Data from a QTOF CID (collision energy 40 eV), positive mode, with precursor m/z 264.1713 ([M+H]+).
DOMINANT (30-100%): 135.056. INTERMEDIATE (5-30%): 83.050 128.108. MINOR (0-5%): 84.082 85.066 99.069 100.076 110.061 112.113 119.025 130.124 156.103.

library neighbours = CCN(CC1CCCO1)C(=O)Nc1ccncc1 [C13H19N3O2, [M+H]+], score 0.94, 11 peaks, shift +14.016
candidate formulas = C7H21N9S (-0.1 ppm), C11H22FN3O3 (-1.9 ppm), C14H21N3O2 (+2.5 ppm), C13H26ClNO2 (-4.5 ppm), C7H18FN9O (+8.3 ppm); 7 CHNOPSFCl formulas within 10 ppm
formula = C14H21N3O2
smiles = CCN(CC1CCCO1)C(=O)Nc1ccnc(C)c1
name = 3-ethyl-1-(2-methylpyridin-4-yl)-3-[(oxolan-2-yl)methyl]urea
